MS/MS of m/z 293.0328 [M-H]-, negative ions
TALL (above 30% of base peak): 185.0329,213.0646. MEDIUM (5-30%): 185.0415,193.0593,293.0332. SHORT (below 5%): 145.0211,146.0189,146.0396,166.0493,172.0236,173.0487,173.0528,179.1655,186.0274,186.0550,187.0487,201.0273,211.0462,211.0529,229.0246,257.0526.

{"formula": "C11H10ClF3N2O2", "fragments": "213.0646 C10H8F3N2-; 211.0462 C10H9ClFN2-; 185.0329 C8H4F3N2-", "smiles": "O=C(O)C1CCCN1c1ncc(C(F)(F)F)cc1Cl", "name": "1-[3-chloro-5-(trifluoromethyl)pyridin-2-yl]-pyrrolidine-2-carboxylic acid", "instrument": "Bruker timsTOF Pro 2", "collision_energy": "20 eV", "ccs": "227.9"}
